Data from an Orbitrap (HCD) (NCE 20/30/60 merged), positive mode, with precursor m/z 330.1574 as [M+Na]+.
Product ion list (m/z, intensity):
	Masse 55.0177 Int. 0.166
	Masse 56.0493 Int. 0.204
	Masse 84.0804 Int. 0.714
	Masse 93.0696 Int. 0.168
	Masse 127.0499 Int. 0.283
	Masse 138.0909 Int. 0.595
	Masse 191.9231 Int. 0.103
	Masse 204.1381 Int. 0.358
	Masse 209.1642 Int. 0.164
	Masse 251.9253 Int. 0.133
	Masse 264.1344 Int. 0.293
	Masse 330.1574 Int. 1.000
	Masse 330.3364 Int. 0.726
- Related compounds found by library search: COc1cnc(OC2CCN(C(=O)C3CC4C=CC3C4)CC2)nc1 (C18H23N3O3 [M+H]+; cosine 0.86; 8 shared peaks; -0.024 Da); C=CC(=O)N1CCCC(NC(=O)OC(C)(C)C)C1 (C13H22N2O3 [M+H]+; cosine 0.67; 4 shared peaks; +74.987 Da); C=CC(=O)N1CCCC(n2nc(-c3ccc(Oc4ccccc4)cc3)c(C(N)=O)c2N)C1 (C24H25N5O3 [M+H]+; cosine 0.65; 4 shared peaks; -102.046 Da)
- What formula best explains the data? C19H21N3O
- Label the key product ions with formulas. 93.0696 C7H9+
- Ring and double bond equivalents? 11
- Please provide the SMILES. c1(C)cc(C)cc(C(=O)NCc2nn(CC)c3ccccc23)c1
